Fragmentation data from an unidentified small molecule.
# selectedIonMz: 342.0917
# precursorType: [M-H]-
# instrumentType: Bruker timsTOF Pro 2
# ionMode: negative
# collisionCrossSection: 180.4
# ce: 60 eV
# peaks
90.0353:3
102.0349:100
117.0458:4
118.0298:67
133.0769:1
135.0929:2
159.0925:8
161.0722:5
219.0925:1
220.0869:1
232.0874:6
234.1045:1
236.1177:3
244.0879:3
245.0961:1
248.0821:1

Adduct [M-H]- -> M = 342.0917 + 1.0073 = 343.0990 Da
Against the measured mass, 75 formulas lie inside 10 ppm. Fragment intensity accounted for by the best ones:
C17H17N3O3S -0.3 ppm, 100%
C10H17N9OS2 -2.2 ppm, 99%
C11H18N7O2PS +2.8 ppm, 100%
C17H15ClFN5 -3.0 ppm, 100%
C10H14FN9O2S +4.2 ppm, 100%
In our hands C17H17N3O3S and C17H15ClFN5 covered the product ions equally; we went with C17H17N3O3S (-0.3 ppm, RDBE 11).
Fragments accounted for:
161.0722 C9H9N2O-, loss of C8H7NO2S
159.0925 C10H11N2-, loss of C7H5NO3S
102.0349 C7H4N-, loss of C10H12N2O3S
Parts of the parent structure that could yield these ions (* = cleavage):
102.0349 *c1ccc(C#N)cc1
Result: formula C17H17N3O3S, SMILES CC(=O)Nc1c(C)ccc(NS(=O)(=O)c2ccc(C#N)cc2)c1C
